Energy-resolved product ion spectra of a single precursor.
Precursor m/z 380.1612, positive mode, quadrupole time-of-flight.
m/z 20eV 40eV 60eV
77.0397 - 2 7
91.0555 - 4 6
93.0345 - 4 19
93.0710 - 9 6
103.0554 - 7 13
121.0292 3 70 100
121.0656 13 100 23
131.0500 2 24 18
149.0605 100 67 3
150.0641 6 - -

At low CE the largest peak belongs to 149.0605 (C9H9O2+); by high CE, 121.0292 (C7H5O2+) is largest.
Q: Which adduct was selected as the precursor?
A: [M+H]+
Q: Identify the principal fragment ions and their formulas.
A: 149.0605 C9H9O2+; 131.0500 C9H7O+; 121.0656 C8H9O+; 121.0292 C7H5O2+; 103.0554 C8H7+; 93.0345 C6H5O+
Q: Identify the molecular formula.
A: C21H21N3O4
Q: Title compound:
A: 4-(2-ethoxybenzoyl)-3-(3-phenyl-1,2,4-oxadiazol-5-yl)morpholine
Q: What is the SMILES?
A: CCOc1ccccc1C(=O)N1CCOCC1c1nc(-c2ccccc2)no1
